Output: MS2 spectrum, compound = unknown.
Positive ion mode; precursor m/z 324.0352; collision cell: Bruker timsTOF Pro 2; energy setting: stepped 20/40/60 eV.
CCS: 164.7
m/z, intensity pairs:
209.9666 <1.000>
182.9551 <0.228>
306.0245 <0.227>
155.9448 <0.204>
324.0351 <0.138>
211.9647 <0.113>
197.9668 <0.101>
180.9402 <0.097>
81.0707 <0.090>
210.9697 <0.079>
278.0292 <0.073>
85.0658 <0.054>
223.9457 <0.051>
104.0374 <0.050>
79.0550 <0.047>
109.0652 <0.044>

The [M+H]+ assignment implies a neutral mass of 324.0352 - 1.0073 = 323.0279 Da.
The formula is C13H14BrN3O2 (+3.0 ppm, RDBE 8).
With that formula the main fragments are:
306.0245 C13H13BrN3O+, loss of water (H2O)
278.0292 C12H13BrN3+, loss of formic acid (or H2O + CO) (CH2O2)
209.9666 C7H5BrN3+, loss of C6H10O2
197.9668 C6H5BrN3+, loss of C7H10O2
182.9551 C6H4BrN2+, loss of C7H11NO2
180.9402 C6H2BrN2+, loss of C7H13NO2
155.9448 C5H3BrN+, loss of C8H12N2O2
85.0658 C5H9O+, loss of C8H6BrN3O
81.0707 C6H9+, loss of C7H6BrN3O2
Conclusion: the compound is N#Cc1cc(Br)cnc1NCC(CC(=O)O)C1CC1, formula C13H14BrN3O2.
A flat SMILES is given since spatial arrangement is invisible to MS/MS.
